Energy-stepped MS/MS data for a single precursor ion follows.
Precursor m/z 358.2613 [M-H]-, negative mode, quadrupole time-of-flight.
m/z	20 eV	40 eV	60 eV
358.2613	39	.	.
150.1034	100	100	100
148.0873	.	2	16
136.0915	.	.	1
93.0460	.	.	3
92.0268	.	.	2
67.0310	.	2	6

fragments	150.1034 C8H12N3-, 148.0873 C8H10N3-
formula	C20H33N5O
smiles	O=C(NCC1CCCN1C1CCCCC1)N1CCCCC1c1cc[nH]n1
